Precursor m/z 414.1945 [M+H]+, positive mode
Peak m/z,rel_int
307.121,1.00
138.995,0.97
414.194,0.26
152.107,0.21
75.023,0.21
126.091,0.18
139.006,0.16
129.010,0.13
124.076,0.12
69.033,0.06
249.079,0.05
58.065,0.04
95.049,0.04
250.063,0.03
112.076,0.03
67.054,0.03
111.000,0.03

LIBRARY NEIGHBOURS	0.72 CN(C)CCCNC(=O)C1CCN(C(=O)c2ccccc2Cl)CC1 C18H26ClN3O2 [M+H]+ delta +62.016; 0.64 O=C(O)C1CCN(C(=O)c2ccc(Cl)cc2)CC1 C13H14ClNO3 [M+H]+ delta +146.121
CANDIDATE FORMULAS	C23H28ClN3O2 (+0.5 ppm), C17H29F2NO8 (+2.7 ppm), C18H28ClF4N3O (+3.7 ppm), C16H25ClFN9O (+4.3 ppm), C15H25FN9O2P (+4.7 ppm); 46 CHNOPSFCl formulas within 5 ppm
FORMULA	C23H28ClN3O2
SMILES	O=C(c1cccc(Cl)c1)N1CCCC(C(=O)NCCCN(C)c2ccccc2)C1
INSTRUMENT	Orbitrap ID-X, MSn scans merged into one pseudo-MS2
COLLISION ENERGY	merged NCE 20/30/40/60
